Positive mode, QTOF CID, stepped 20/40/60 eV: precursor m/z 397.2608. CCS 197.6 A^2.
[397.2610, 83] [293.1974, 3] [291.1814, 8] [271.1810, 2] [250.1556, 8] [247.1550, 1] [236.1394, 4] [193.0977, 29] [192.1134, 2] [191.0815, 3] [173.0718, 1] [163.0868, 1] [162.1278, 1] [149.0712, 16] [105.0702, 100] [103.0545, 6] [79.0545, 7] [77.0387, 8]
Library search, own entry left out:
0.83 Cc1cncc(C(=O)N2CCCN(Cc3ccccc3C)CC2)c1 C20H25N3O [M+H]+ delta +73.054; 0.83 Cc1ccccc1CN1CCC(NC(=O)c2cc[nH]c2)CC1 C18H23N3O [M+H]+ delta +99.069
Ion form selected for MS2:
[M+H]+
Possible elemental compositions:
C16H32N10S (+0.8 ppm), C22H37ClN2O2 (-2.1 ppm), C14H34FN8O2P (+2.2 ppm), C23H32N4O2 (+2.5 ppm), C21H42Cl2O2 (-6.7 ppm); 44 CHNOPSFCl formulas within 10 ppm
Elemental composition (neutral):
C23H32N4O2
Which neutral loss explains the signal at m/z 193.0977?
C13H20N2
Suggested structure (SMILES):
Cc1ccccc1CN1CCCN(C(=O)c2nn(C)c3c2CC(C)OC3C)CC1
